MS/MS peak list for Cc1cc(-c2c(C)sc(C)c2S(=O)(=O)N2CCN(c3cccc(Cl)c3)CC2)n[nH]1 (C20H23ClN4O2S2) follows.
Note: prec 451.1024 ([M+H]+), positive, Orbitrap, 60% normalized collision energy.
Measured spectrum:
255.026 ... 9 C10H11N2O2S2+
219.989 ... 7
191.994 ... 9
191.064 ... 35 C10H11N2S+
176.041 ... 5 C9H8N2S+
174.037 ... 7 C10H8NS+
167.994 ... 23 C7H6NS2+
164.053 ... 6
158.084 ... 5 C10H10N2+
154.042 ... 100 C8H9ClN+
150.037 ... 12
117.057 ... 5 C8H7N+
